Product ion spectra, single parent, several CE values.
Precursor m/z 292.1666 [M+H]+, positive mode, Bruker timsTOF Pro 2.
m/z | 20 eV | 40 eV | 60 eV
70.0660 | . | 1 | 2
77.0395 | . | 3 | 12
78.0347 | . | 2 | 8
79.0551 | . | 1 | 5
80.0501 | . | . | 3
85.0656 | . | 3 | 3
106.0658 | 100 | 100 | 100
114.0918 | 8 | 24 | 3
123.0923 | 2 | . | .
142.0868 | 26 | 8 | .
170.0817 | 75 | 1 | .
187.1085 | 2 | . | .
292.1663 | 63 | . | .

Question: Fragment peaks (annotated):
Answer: 170.0817 C8H12NO3+; 142.0868 C7H12NO2+; 114.0918 C6H12NO+; 106.0658 C7H8N+; 77.0395 C6H5+
Question: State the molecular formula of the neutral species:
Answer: C15H21N3O3
Question: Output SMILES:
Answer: C1CCCC(O)C(=O)N1CC(=O)NCCc1ccncc1
